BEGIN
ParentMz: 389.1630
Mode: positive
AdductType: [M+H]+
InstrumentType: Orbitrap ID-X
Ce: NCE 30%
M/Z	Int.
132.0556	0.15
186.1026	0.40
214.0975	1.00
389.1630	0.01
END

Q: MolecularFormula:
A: C19H24N4O3S
Q: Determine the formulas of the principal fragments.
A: 214.0975 C12H12N3O+, 186.1026 C11H12N3+, 132.0556 C7H6N3+
Q: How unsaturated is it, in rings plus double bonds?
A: 10
Q: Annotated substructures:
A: amide, sulfone, nitrile, pyridine, piperidine
Q: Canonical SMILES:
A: N#Cc1ccc(N2CCC(C(=O)N(C3CC3)C3CCS(=O)(=O)C3)CC2)nc1
